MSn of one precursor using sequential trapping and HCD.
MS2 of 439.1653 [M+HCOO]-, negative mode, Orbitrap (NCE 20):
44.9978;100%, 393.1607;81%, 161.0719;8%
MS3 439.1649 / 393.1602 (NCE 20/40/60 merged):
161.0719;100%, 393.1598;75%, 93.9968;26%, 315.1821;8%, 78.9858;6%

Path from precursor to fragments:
C19H27N4O6S-, minus CH2O2 gives C18H25N4O4S-
{"formula": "C18H26N4O4S", "smiles": "c1(-c2ccco2)c(C)nn(CCNC(=O)C2CCN(S(C)(=O)=O)CC2)c1C"}
